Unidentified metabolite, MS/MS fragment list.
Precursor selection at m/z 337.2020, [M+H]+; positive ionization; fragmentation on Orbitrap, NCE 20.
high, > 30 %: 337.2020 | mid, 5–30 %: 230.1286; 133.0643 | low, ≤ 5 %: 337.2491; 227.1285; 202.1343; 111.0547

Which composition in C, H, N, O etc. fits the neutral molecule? C20H24N4O. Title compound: 1-(6-cyclopropylpyridazin-3-yl)-N-(3-methylphenyl)piperidine-4-carboxamide. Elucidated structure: Cc1cccc(NC(=O)C2CCN(c3ccc(C4CC4)nn3)CC2)c1.
